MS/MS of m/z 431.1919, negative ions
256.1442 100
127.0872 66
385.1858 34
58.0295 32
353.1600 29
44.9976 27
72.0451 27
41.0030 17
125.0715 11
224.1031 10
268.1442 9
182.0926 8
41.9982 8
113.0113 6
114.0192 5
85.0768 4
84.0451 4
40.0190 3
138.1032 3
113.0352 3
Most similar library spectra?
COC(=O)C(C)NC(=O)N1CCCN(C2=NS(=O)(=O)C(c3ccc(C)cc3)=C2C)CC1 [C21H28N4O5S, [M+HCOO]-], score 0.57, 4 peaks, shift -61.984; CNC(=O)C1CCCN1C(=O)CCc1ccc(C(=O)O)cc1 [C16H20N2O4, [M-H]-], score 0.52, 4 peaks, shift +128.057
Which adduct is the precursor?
[M+HCOO]-
Monoisotopic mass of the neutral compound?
386.1954
Assigned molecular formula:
C20H26N4O4
Give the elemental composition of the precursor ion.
C21H27N4O6-
Key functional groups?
ester; amide; methoxy; urea; benzene ring; indole; piperazine
Canonical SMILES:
COC(=O)C(C)NC(=O)N1CCN(C(=O)CCc2c[nH]c3ccccc23)CC1
Instrument:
Orbitrap ID-X, MSn scans merged into one pseudo-MS2
Collision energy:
merged NCE 15/20/40/60
